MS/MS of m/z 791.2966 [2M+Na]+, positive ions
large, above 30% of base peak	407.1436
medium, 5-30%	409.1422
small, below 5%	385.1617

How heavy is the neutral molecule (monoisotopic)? 384.1541. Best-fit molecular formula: C18H28N2O3S2. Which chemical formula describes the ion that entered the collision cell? C36H56N4NaO6S4+. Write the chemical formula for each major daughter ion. 407.1436 C18H28N2NaO3S2+. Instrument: Bruker timsTOF Pro 2. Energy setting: 20/40/60 eV combined. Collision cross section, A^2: 287.1.
